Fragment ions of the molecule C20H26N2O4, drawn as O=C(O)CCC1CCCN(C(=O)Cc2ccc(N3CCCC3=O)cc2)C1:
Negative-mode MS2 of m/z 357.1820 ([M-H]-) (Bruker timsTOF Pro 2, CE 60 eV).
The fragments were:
# Abundant (> 30 %)
156.1028 [C8H14NO2-]
# Less abundant (5–30 %)
200.0728 [C12H10NO2-], 131.0370
CCS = 194.3
